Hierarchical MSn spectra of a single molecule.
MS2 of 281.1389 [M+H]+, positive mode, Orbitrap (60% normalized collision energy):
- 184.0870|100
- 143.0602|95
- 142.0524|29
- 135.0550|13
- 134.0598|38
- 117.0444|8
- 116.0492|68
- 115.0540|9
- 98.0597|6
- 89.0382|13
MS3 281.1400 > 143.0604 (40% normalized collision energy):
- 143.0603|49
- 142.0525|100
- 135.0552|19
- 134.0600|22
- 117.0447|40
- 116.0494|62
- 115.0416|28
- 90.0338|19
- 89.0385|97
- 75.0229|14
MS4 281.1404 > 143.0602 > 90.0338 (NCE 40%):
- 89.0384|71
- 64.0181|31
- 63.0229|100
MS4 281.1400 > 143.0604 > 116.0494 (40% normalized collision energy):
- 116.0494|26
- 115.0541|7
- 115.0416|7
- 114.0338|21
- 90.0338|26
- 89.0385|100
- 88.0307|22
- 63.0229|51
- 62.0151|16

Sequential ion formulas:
C16H17N4O+ -(C7H10N2O)-> C9H7N2+ -(C3H3N)-> C6H4N+
C16H17N4O+ -(C7H10N2O)-> C9H7N2+ -(CHN)-> C8H6N+
Q: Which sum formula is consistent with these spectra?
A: C16H16N4O
Q: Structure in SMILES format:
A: CCc1cc(Oc2ccc(-n3cccn3)cc2)nc(C)n1
